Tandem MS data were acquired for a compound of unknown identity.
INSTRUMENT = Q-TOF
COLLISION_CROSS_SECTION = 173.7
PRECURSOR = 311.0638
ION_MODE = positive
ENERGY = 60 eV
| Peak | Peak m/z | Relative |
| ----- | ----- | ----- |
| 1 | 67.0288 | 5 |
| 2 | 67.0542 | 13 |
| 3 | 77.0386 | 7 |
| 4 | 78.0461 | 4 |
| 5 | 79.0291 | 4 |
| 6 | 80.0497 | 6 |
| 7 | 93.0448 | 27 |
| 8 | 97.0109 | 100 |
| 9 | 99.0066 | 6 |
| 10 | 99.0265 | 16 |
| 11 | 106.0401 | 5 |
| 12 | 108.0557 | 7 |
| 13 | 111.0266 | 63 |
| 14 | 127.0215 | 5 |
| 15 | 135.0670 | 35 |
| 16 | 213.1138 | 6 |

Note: [M+H]+ assumed; M = 311.0638 - 1.0073 = 310.0565 Da.
Taking C12H14N4O2S2 from the 79 candidates at 10 ppm (+2.3 ppm error, RDBE 8).
Going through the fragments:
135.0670 C6H7N4+, loss of C6H8O2S2
111.0266 C6H7S+, loss of C6H8N4O2S
108.0557 C5H6N3+, loss of C7H9NO2S2
99.0265 C5H7S+, loss of C7H8N4O2S
97.0109 C5H5S+, loss of C7H10N4O2S
93.0448 C5H5N2+, loss of C7H10N2O2S2
80.0497 C5H6N+, loss of C7H9N3O2S2
Here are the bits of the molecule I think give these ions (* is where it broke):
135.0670 *Nc1nn(C)c(C)c1C#N
111.0266 *c1cc(C)c(C)s1
108.0557 *Nc1nn(C)c(C)c1*
93.0448 *c1nn(C)c(C)c1*
Identified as Cc1cc(S(=O)(=O)Nc2nn(C)c(C)c2C#N)sc1C (molecular formula C12H14N4O2S2).
